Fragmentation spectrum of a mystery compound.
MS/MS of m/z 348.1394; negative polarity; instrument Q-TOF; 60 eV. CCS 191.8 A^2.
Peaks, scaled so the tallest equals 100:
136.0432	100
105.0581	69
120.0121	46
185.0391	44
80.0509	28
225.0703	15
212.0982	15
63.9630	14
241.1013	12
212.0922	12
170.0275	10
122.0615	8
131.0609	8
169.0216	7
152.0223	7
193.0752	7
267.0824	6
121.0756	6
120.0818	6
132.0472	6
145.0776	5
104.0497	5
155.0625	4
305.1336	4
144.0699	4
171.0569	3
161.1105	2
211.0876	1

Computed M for [M-H]-: 348.1394 + 1.0073 = 349.1467
Within 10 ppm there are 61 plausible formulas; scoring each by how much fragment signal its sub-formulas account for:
C10H23N9OS2 -0.1 ppm, 94%
C15H17F2N7O +1.2 ppm, 94%
C14H24FN3O4S -1.4 ppm, 97%
C17H23N3O3S +1.9 ppm, 97%
C11H24N7O2PS +4.9 ppm, 95%
Tie-break: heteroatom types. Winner C17H23N3O3S (+1.9 ppm, RDBE 8); runner-up C14H24FN3O4S needs more element kinds.
Fragment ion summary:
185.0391 C7H9N2O2S-, loss of C10H13NO
136.0432 C4H10NO2S-, loss of C13H12N2O
120.0121 C3H6NO2S-, loss of C14H16N2O
105.0581 C7H7N-, loss of C10H15N2O3S
80.0509 C5H6N-, loss of C12H16N2O3S
Bond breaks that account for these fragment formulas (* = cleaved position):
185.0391 *Nc1ccc(C)c(S(=O)(=O)N*)c1
136.0432 *S(=O)(=O)NC(C)(C)C
105.0581 *Nc1ccc(C)c(*)c1
80.0509 *c1[nH]ccc1C
Final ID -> Cc1ccc(NC(=O)c2[nH]ccc2C)cc1S(=O)(=O)NC(C)(C)C | C17H23N3O3S
